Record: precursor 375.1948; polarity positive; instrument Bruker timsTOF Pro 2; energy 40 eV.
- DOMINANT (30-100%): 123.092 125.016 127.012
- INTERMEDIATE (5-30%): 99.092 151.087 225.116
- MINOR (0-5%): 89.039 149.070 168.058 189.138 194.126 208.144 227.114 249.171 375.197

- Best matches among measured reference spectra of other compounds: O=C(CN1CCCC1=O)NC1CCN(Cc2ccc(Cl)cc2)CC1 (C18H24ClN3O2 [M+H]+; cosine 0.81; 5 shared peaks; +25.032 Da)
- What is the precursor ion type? [M+H]+
- Which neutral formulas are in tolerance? C20H27ClN4O (+0.5 ppm), C16H33Cl2FN2O2 (-7.5 ppm), C11H28FN6O5P (+8.7 ppm), C12H28F2N6O3S (-9.7 ppm); 70 CHNOPSFCl formulas within 10 ppm
- Identify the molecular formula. C20H27ClN4O
- Major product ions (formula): 225.116 C12H18ClN2+; 208.144 C11H18N3O+; 151.087 C8H11N2O+; 125.016 C7H6Cl+; 123.092 C7H11N2+; 99.092 C5H11N2+
- Elucidated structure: Cc1nn(C)c(C)c1CC(=O)N1CCCN(Cc2ccc(Cl)cc2)CC1
